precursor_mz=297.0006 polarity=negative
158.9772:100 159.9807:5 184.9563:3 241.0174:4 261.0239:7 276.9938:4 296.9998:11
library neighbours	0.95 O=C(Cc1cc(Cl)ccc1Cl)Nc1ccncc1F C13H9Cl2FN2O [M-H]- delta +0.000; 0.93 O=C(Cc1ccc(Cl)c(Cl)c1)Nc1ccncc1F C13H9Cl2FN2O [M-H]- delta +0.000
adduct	[M-H]-
candidate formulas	C10H12ClFO5S (+0.3 ppm), C13H9Cl2FN2O (+0.9 ppm), C12H9ClFN2O2P (+1.5 ppm), C9H4F2N6O2S (-1.9 ppm), C8H15Cl2F2O3P (-8.4 ppm); 74 CHNOPSFCl formulas within 10 ppm
formula	C13H9Cl2FN2O
precursor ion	C13H8Cl2FN2O-
fragments	276.9938 C13H7Cl2N2O-; 261.0239 C13H7ClFN2O-; 241.0174 C13H6ClN2O-; 158.9772 C7H5Cl2-
name	2-(2,4-dichlorophenyl)-N-(3-fluoropyridin-4-yl)acetamide
smiles	O=C(Cc1ccc(Cl)cc1Cl)Nc1ccncc1F
instrument	Bruker timsTOF Pro 2
collision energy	20 eV
ccs	163.8
